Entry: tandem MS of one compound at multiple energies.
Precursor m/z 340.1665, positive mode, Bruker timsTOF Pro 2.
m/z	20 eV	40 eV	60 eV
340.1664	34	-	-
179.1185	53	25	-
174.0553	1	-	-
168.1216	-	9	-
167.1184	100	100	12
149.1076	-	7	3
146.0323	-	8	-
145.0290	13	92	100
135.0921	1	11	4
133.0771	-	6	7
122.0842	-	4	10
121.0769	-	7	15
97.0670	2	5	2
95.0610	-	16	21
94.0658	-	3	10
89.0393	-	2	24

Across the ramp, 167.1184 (C9H15N2O+) is the base peak at the low end and 145.0290 (C9H5O2+) at the high end.
{"adduct": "[M+H]+", "formula": "C19H21N3O3", "smiles": "Cn1nccc1C1OCCCC1CNC(=O)c1coc2ccccc12"}
